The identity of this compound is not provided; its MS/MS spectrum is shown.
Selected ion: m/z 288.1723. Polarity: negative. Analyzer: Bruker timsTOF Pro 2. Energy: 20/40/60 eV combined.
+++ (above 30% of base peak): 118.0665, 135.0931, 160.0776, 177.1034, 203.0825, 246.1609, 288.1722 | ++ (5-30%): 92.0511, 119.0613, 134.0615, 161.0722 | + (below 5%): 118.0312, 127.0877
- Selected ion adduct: [M-H]-
- What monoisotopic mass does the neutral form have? 289.1790
- Formula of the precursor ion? C16H22N3O2-
- Which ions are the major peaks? 177.1034 C10H13N2O-, 160.0776 C10H10NO-, 135.0931 C8H11N2-
- Give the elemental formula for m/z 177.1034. C10H13N2O-
- The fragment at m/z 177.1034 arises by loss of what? C6H9NO
- Which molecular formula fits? C16H23N3O2
- What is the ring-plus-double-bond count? 7
- Which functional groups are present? amide; urea; benzene ring
- Translate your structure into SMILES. O=C(NCC1CCC1)NC(C)c1cccc(NC(C)=O)c1
- Any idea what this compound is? N-[3-(1-{[(cyclobutylmethyl)carbamoyl]amino}ethyl)phenyl]acetamide
